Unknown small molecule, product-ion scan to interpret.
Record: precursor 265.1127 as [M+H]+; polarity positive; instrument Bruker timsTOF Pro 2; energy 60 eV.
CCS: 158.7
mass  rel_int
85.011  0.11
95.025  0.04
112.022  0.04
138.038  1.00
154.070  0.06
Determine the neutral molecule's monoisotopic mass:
264.1045
Note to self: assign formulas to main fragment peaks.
154.070 C8H12NS+; 138.038 C7H8NS+; 112.022 C5H6NS+; 95.025 C4H3N2O+
Going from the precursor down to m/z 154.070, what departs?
C4H5N3O
What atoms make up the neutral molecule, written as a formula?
C12H16N4OS
Rings/DBs:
7
What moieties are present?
amide, pyrazole, thiazole
Proposed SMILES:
s1cc(C(C)NC(=O)c2cc[nH]n2)nc1C(C)C
